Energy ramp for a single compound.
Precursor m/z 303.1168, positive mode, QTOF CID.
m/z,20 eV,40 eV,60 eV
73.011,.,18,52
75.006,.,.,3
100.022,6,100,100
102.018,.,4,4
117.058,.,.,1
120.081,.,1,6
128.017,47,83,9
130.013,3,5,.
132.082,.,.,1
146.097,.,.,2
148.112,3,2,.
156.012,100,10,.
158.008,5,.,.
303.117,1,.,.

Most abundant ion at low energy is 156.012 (C6H6NO2S+); at high energy it is 100.022 (C4H6NS+).
What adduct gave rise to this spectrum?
[M+H]+
Main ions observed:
156.012 C6H6NO2S+; 128.017 C5H6NOS+; 100.022 C4H6NS+
What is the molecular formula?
C16H18N2O2S
Name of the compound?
4-methyl-3-[2-(6-methyl-1,2,3,4-tetrahydroquinolin-1-yl)-2-oxoethyl]-2,3-dihydro-1,3-thiazol-2-one
Structural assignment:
Cc1ccc2c(c1)CCCN2C(=O)Cn1c(C)csc1=O
